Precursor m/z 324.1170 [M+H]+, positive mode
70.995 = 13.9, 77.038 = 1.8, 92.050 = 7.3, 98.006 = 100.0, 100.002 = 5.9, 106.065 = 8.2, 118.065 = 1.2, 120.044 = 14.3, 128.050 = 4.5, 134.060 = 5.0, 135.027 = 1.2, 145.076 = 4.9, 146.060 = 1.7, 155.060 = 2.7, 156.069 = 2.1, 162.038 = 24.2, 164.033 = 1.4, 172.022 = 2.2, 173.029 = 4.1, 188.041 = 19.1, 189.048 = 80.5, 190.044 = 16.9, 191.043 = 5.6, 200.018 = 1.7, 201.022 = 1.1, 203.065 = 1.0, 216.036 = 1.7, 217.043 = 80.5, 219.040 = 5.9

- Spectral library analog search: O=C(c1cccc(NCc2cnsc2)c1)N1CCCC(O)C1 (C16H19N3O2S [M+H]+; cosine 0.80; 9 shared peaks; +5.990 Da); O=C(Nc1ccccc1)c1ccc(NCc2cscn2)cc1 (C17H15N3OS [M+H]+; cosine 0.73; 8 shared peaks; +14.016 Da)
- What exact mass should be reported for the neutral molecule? 323.1092
- Formula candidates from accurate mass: C18H17N3OS (+1.5 ppm), C11H21ClF3NO4 (-4.3 ppm), C7H14F5N7O2 (-9.9 ppm); 54 CHNOPSFCl formulas within 10 ppm
- What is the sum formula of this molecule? C18H17N3OS
- The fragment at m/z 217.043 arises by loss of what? C7H9N
- Annotated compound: N-methyl-N-phenyl-3-{[(1,3-thiazol-4-yl)methyl]amino}benzamide
- In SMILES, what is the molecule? CN(C(=O)c1cccc(NCc2cscn2)c1)c1ccccc1
- Instrument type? Bruker timsTOF Pro 2
- Energy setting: 40 eV
- CCS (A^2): 174.1
